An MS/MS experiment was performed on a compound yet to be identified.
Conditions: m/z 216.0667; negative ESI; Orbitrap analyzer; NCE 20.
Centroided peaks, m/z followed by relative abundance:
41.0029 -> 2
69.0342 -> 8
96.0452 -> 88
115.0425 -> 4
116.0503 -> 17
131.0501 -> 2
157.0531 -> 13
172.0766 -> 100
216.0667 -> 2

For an [M-H]- ion, the uncharged species has mass 216.0667 + 1.0073 = 217.0740 Da.
5 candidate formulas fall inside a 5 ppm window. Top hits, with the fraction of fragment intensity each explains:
C12H11NO3 +0.4 ppm, 100%
C10H13F2NS +1.4 ppm, 9%
C7H14F3NOS -3.9 ppm, 4%
C7H12ClN5O +4.3 ppm, 42%
C9H12FNO4 -4.9 ppm, 42%
m/z 172.0766 cannot arise from C7H12ClN5O, but from C12H11NO3 it is readily C11H10NO-.
Most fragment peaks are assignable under C12H11NO3, so it is kept (+0.4 ppm, RDBE 8).
Going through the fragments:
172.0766 C11H10NO-, loss of carbon dioxide (CO2)
157.0531 C10H7NO-, loss of C2H3O2
116.0503 C8H6N-, loss of C4H4O3
115.0425 C8H5N-, loss of C4H5O3
96.0452 C5H6NO-, loss of C7H4O2
Substructures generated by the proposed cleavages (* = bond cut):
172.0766 *c1c(-c2ccccc2)noc1CC
157.0531 *Cc1onc(-c2ccccc2)c1*
96.0452 *c1noc(CC)c1*
We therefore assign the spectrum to CCc1onc(-c2ccccc2)c1C(=O)O, a compound of formula C12H11NO3.
